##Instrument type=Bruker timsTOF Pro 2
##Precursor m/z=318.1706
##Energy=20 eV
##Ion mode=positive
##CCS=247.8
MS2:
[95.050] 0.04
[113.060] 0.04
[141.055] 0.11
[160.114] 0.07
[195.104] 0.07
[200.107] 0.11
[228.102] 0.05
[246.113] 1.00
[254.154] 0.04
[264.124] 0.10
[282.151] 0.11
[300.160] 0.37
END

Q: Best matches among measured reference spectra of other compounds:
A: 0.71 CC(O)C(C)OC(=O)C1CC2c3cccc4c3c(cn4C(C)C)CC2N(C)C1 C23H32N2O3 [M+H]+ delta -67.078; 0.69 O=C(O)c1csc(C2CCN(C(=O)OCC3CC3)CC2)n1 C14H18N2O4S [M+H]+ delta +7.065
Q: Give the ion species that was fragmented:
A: [M+H]+
Q: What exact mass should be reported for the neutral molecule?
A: 317.1627
Q: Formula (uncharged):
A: C18H23NO4
Q: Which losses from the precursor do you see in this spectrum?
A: H2O (water) to 300.160, H4O2 (two waters) to 282.151
Q: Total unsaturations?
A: 8
Q: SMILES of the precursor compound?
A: O=C(O)C1CCC(C(=O)Nc2cccc(COCC3CC3)c2)C1
